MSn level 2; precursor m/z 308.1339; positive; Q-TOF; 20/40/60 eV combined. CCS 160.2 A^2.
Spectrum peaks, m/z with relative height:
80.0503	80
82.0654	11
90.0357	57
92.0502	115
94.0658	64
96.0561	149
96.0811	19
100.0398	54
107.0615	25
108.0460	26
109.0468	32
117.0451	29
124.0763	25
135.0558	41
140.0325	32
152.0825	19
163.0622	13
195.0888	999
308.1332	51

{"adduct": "[M+H]+", "fragments": "195.0888 C8H11N4O2+; 140.0325 C4H5F3NO+; 135.0558 C7H7N2O+; 100.0398 C4H6NO2+; 96.0561 C4H6N3+", "formula": "C11H16F3N5O2", "rdbe": "5", "smiles": "COC1CN(C(=O)N(C)CC(F)(F)F)CC1c1c[nH]nn1", "name": "rac-(3R,4R)-3-methoxy-N-methyl-4-(1H-1,2,3-triazol-4-yl)-N-(2,2,2-trifluoroethyl)pyrrolidine-1-carboxamide"}
